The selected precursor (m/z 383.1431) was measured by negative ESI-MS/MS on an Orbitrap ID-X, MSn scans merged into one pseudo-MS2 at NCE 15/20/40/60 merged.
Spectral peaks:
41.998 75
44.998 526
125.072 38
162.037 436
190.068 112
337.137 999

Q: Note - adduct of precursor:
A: [M+HCOO]-
Q: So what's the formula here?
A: C17H20F2N2O3
Q: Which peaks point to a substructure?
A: 41.998 = cyanate
Q: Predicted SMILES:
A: NC(=O)C1(O)CCN(C(=O)C2(c3ccc(F)cc3F)CCC2)CC1
